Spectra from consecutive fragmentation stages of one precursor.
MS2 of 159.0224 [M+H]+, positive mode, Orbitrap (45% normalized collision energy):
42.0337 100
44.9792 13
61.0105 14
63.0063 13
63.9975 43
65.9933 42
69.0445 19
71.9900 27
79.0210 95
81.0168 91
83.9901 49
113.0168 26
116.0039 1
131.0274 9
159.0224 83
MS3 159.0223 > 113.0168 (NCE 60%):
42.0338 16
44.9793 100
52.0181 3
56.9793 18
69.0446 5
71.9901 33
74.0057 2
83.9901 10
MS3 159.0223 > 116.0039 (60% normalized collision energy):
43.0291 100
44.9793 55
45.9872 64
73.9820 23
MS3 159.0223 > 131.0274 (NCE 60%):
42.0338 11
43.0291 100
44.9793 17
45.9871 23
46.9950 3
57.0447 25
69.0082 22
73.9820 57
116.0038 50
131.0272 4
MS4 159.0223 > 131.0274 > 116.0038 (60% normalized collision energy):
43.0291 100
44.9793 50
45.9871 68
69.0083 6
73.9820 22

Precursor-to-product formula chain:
C5H7N2O2S+ -(CH2O2)-> C4H5N2S+
C5H7N2O2S+ -(C2H3O)-> C3H4N2OS+
C5H7N2O2S+ -(CO)-> C4H7N2OS+ -(CH3)-> C3H4N2OS+
Which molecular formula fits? C5H6N2O2S
Best-matching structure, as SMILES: CNc1nc(C(=O)O)cs1
